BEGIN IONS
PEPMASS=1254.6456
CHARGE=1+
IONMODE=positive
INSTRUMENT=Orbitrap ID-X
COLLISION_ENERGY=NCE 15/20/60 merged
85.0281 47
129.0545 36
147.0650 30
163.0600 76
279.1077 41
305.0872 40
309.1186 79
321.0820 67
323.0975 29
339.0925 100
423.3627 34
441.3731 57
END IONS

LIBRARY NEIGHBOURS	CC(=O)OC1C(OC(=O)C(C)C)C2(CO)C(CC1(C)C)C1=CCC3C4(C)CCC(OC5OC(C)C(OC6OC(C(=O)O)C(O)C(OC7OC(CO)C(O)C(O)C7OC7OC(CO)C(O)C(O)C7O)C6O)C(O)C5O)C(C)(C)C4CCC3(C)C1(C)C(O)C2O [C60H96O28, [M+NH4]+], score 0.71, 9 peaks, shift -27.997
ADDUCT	[M+NH4]+
NEUTRAL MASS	1236.6139
FORMULA	C59H96O27
FRAGMENTS	441.3731 C30H49O2+, 321.0820 C12H17O10+, 309.1186 C12H21O9+, 305.0872 C12H17O9+, 279.1077 C11H19O8+, 163.0600 C6H11O5+, 129.0545 C6H9O3+, 85.0281 C4H5O2+
CLASS	Prenol lipids / Terpene glycosides
NP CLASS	Terpenoids; Triterpenoids
SMILES	CC1OC(OC2C(OC3C(O)C(C(=O)O)OC(OC4CCC5(C)C(CCC6(C)C5CCC57OCC8(CCC(C)(C)CC85)C(O)CC67C)C4(C)C)C3OC3OC(CO)C(OC4OCC(O)C(O)C4O)C(O)C3O)OC(CO)C(O)C2O)C(O)C(O)C1O
NAME	Primulic acid 2
REPORTED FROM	Primula veris
